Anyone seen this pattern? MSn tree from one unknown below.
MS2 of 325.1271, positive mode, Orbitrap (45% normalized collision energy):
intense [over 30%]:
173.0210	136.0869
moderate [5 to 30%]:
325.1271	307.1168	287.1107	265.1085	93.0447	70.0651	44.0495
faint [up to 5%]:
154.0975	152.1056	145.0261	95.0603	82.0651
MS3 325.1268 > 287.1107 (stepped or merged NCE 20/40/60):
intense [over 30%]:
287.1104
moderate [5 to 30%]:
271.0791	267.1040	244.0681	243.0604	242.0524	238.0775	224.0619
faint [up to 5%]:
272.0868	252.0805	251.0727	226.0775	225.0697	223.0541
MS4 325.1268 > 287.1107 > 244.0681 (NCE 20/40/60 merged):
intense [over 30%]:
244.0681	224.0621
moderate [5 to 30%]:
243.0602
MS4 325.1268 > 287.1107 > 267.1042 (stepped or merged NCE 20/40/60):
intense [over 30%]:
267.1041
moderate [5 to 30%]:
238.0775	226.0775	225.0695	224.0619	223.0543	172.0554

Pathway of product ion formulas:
C15H16F3N4O+ -(FH3O)-> C15H13F2N4+ -(C2H5N)-> C13H8F2N3+
C15H16F3N4O+ -(FH3O)-> C15H13F2N4+ -(FH)-> C15H12FN4+
adduct: [M+H]+
formula: C15H15F3N4O
smiles: CN(C)c1ccnc(CNC(=O)c2ccccc2C(F)(F)F)n1
